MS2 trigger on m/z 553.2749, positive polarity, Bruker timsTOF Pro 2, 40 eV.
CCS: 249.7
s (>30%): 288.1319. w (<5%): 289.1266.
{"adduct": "[2M+Na]+", "neutral_mass": "265.1426", "formula": "C13H19N3O3"}
